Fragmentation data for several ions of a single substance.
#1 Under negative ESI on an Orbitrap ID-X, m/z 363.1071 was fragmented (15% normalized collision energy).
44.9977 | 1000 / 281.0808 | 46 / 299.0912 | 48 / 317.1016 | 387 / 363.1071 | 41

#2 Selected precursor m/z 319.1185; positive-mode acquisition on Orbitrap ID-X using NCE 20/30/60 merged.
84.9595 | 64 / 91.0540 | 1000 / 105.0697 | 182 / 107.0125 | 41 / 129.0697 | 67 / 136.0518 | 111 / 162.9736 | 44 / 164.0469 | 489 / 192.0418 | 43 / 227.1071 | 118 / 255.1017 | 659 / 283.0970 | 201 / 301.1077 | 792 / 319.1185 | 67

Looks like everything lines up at 318.1089 from 363.1071 as [M+HCOO]-, 318.1112 from 319.1185 as [M+H]+ neutral.
- Top-ranked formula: C17H18O6
- Which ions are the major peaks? from the [M+HCOO]- precursor, 317.1016 C17H17O6-, 299.0912 C17H15O5-, 281.0808 C17H13O4-
- What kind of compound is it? Pyranones and derivatives
- Annotation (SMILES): O=c1cc(CCc2ccccc2)oc2c1C(O)C(O)C(O)C2O
- Title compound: Agarotetrol
